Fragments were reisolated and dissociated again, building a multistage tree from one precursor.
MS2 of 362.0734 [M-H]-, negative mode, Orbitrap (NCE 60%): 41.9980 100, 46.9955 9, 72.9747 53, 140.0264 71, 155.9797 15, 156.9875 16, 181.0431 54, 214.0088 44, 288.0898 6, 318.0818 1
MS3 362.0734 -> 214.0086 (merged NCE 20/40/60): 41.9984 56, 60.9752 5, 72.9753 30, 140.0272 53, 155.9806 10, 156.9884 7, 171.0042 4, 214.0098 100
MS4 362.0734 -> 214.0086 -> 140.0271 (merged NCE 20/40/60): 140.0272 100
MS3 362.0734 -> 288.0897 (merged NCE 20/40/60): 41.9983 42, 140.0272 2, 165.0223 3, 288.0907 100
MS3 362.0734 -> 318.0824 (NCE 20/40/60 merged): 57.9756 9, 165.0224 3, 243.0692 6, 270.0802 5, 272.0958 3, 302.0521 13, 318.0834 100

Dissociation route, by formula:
C17H17ClN3O2S- -(CO2)-> C16H17ClN3S-
State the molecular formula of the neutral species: C17H18ClN3O2S. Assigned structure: Cc1c(Cl)cccc1NC(=O)CSc1nc(=O)[nH]c2c1CCCC2.
